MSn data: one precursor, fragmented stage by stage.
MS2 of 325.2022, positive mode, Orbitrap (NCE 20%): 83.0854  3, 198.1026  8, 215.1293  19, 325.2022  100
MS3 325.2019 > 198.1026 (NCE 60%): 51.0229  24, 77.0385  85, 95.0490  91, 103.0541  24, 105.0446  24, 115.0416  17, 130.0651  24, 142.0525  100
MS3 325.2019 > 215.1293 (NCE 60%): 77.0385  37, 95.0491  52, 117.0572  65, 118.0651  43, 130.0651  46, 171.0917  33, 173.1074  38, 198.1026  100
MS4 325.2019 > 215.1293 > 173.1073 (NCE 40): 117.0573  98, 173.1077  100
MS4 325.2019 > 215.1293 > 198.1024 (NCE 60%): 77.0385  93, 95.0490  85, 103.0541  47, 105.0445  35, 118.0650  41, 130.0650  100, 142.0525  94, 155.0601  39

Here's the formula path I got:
C19H25N4O+ -(C7H13NO)-> C12H12N3+
C19H25N4O+ -(C7H10O)-> C12H15N4+ -(CH2N2)-> C11H13N2+
C19H25N4O+ -(C7H10O)-> C12H15N4+ -(H3N)-> C12H12N3+
- Name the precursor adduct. [M+H]+
- Best-fit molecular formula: C19H24N4O
- Give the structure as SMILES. Cc1nn(-c2ccccc2)c(C)c1C=NNC(=O)C1CCCCC1
